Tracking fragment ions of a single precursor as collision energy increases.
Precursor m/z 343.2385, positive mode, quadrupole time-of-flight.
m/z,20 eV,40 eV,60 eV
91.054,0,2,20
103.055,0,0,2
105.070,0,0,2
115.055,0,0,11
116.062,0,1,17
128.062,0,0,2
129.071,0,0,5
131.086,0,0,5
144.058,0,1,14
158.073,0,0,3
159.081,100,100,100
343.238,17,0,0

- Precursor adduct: [M+H]+
- Give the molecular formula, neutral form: C21H30N2O2
- Translate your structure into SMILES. Cc1cc2cc(CNC3CCN(CC4CCOC4)CC3)oc2cc1C
